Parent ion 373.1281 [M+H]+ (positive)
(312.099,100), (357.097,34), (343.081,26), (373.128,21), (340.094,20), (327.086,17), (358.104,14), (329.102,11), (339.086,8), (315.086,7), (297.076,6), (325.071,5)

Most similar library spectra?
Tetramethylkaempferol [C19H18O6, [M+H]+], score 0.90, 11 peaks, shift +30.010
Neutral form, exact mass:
372.1209
Provide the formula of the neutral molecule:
C20H20O7
Mass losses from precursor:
CH3 (a methyl radical) to 358.104
Which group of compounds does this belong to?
Phenylpropanoids and polyketides / Flavonoids
Biosynthetic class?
Shikimates and Phenylpropanoids > Flavonoids > Flavonols
Top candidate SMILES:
COc1cc(OC)c2c(=O)c(OC)c(-c3ccc(OC)c(OC)c3)oc2c1
Structure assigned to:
Quercetin pentamethyl ether
Reported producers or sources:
Kaempferia parviflora, Melicope triphylla, Melicope subunifoliolata
Instrument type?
Orbitrap ID-X
Energy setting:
45% (normalized)
